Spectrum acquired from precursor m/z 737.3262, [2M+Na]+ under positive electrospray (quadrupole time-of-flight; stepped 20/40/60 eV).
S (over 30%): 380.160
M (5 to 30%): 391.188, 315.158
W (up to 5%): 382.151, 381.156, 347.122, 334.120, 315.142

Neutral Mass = 357.1689
Formula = C19H23N3O4
Precursor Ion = C38H46N6NaO8+
